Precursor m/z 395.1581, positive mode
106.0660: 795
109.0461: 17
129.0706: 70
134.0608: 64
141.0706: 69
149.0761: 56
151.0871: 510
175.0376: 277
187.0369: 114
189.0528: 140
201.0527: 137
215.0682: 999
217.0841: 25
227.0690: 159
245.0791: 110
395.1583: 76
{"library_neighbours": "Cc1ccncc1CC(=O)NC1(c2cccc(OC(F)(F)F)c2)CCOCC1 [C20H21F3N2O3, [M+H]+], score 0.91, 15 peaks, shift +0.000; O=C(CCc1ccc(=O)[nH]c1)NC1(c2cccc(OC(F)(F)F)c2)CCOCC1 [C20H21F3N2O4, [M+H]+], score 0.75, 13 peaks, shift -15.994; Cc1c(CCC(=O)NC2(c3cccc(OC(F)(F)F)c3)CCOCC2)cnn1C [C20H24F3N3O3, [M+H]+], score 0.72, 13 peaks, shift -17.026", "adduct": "[M+H]+", "formula": "C20H21F3N2O3", "fragments": "227.0690 C12H10F3O+; 215.0682 C11H10F3O+; 189.0528 C9H8F3O+; 175.0376 C8H6F3O+; 151.0871 C8H11N2O+", "smiles": "O=C(CCc1ccncc1)NC1(c2cccc(OC(F)(F)F)c2)CCOCC1", "instrument": "Bruker timsTOF Pro 2", "collision_energy": "40 eV", "ccs": "185.1"}
